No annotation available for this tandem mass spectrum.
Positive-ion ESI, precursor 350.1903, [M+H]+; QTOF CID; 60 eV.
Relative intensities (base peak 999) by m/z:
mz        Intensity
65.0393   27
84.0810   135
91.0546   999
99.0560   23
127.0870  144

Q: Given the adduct [M+H]+, what is the neutral mass? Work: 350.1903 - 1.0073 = 349.1830 Da.
Formula: C18H27N3O2S, +1.8 ppm, RDBE 7 (one of 40 candidates at 10 ppm).
Annotated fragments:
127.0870 C6H11N2O+, loss of C12H17NOS
91.0546 C7H7+, loss of C11H21N3O2S; benzyl/tropylium
84.0810 C5H10N+, loss of C13H18N2O2S; tetrahydropyridinium (piperidine type)
Here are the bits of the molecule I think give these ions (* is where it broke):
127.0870 *C1CCN(C(N)=O)CC1
91.0546 *Cc1ccccc1
84.0810 *C1CCN(*)CC1
The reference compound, C1CC(NC(=O)C(SCc2ccccc2)C(C)C)CCN1C(N)=O, has the formula C18H27N3O2S.
